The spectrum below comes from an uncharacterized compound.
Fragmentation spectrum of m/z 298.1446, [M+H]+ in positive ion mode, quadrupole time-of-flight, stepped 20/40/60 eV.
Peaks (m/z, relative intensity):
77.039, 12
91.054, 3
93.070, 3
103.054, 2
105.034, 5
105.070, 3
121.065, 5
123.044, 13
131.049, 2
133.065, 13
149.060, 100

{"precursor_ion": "C18H20NO3+", "formula": "C18H19NO3", "rdbe": "10", "smiles": "Cc1ccc(C(=O)NCc2ccc3c(c2)OCCO3)c(C)c1"}
